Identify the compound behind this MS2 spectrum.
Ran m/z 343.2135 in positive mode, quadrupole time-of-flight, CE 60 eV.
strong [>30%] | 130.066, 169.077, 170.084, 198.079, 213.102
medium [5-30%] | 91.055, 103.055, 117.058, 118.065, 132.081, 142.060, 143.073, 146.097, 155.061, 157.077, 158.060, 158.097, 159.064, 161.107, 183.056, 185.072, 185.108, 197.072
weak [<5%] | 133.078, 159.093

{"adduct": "[M+H]+", "neutral_mass": "342.2056", "formula": "C19H26N4O2", "smiles": "CCc1c(C(=O)N2CC(O)C(N(C)C)C2)cnn1-c1ccccc1C"}
